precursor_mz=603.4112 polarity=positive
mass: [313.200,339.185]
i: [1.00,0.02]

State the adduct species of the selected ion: [2M+Na]+. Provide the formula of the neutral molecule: C16H26N4O. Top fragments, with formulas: 313.200 C16H26N4NaO+. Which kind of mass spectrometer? Bruker timsTOF Pro 2. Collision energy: 40 eV. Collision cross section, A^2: 249.7.
